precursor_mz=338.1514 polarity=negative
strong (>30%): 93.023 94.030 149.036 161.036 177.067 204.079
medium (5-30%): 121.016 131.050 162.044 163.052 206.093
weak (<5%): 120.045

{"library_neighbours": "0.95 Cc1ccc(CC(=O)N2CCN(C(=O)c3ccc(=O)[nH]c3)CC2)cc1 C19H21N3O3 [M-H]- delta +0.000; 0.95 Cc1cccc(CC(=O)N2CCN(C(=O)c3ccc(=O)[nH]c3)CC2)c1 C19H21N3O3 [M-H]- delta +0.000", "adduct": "[M-H]-", "formula": "C19H21N3O3", "precursor_ion": "C19H20N3O3-", "smiles": "Cc1ccccc1CC(=O)N1CCN(C(=O)c2ccc(=O)[nH]c2)CC1", "instrument": "Bruker timsTOF Pro 2", "collision_energy": "60 eV", "ccs": "193.8"}
